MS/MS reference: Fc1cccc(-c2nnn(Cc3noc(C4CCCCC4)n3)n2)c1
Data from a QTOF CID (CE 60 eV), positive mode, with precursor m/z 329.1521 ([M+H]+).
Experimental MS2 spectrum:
Abundant [over 30%]: 95.086	122.041. Less abundant [5 to 30%]: 95.030	83.086	93.071	134.098	81.070	91.055	77.039	106.066	79.055	120.081	67.055. Low abundance [up to 5%]: 75.023	80.050	165.103	94.065	93.058.
CCS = 185.6
